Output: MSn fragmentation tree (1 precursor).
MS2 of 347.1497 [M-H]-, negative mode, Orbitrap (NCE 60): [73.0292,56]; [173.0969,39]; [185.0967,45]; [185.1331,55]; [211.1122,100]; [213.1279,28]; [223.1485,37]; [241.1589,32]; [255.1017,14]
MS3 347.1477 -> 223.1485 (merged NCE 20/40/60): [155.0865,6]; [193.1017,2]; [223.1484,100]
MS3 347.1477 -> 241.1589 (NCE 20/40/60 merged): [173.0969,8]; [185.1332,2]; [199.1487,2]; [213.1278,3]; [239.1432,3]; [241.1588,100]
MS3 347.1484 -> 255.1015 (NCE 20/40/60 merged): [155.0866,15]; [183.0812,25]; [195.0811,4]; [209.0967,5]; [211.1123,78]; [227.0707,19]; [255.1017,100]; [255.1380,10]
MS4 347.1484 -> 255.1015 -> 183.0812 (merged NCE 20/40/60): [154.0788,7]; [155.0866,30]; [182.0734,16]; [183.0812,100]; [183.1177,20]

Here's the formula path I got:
C19H23O6- -(C2H4O6)-> C17H19-
C19H23O6- -(C2H2O5)-> C17H21O-
C19H23O6- -(C3H8O3)-> C16H15O3- -(C3H4O2)-> C13H11O-
Formula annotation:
C19H24O6
Which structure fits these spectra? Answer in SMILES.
C=C1CC23CC1CCC2C12OC(=O)C(C)(C(O)CC1O)C2C3C(=O)O
Which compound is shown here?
Gibberellin A54
